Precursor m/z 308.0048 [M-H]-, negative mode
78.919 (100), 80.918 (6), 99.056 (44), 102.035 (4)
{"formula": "C12H12BrN3O2", "fragments": "78.919 Br-", "rdbe": "8", "groups": "amide, benzene ring, aryl bromide", "smiles": "CCNC(=O)Cc1nc(-c2cccc(Br)c2)no1", "instrument": "Bruker timsTOF Pro 2", "collision_energy": "40 eV", "ccs": "163.4"}
